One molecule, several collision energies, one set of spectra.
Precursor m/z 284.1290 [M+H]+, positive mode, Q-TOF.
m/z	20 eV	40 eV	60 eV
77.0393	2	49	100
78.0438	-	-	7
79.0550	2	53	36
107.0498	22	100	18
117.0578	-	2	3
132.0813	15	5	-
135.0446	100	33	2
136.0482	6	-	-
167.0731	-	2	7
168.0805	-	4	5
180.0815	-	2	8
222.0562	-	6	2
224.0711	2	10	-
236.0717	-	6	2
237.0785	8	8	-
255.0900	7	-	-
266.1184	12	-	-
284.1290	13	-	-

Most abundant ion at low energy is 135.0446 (C8H7O2+); at high energy it is 77.0393 (C6H5+).
Q: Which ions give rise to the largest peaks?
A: 266.1184 C17H16NO2+, 224.0711 C14H10NO2+, 135.0446 C8H7O2+, 132.0813 C9H10N+, 107.0498 C7H7O+, 79.0550 C6H7+, 77.0393 C6H5+
Q: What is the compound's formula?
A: C17H17NO3
Q: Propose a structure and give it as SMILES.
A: O=C(c1ccoc1C1CC1)N1c2ccccc2CC1CO
